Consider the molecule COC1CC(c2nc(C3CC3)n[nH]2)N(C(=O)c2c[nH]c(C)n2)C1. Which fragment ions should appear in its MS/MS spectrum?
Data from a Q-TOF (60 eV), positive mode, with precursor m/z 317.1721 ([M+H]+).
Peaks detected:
```text
(68.050 0.12) (C4H6N+)
(78.034 0.07) (C5H4N+)
(81.045 0.25) (C4H5N2+)
(82.040 0.09) (C3H4N3+)
(98.097 0.03)
(100.076 0.03) (C5H10NO+)
(109.040 1.00) (C5H5N2O+)
(110.072 0.37) (C5H8N3+)
(120.056 0.03) (C6H6N3+)
(132.056 0.03) (C7H6N3+)
(133.076 0.04) (C8H9N2+)
(136.087 0.09) (C7H10N3+)
(160.087 0.05) (C9H10N3+)
```
CCS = 176.7
